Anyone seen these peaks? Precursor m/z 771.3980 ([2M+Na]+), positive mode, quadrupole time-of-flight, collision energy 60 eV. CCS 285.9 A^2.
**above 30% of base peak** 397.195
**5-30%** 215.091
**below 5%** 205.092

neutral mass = 374.2042
formula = C16H25F3N6O
smiles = CC1CN(C(=O)Nc2ncn(C3CCCCC3)n2)CCN1CC(F)(F)F
